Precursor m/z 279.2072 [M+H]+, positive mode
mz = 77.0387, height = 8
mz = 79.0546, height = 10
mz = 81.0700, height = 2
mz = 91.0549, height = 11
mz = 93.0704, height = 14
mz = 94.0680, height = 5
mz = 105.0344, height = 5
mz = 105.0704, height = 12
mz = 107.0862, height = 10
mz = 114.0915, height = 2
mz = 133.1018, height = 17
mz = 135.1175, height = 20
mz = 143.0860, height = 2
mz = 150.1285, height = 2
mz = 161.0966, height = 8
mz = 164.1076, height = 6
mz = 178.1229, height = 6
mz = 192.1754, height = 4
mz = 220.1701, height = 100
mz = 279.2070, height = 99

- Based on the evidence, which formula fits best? C16H26N2O2
- PRECURSOR_FORMULA: C16H27N2O2+
- Tentative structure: CCCNC(=O)C12CC3CC(CC(NC(C)=O)(C3)C1)C2
- Instrument: Bruker timsTOF Pro 2
- Energy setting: stepped 20/40/60 eV
- Collision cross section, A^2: 168.8
